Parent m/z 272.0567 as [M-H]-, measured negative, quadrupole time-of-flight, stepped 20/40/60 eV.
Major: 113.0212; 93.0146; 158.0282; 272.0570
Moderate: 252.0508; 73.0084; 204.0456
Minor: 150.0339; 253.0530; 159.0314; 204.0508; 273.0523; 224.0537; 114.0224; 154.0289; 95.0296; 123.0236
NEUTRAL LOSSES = FH (hydrogen fluoride) to 252.0508
FORMULA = C12H13F2NO2S
SMILES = O=C(NCC1(O)CCSC1)c1cccc(F)c1F
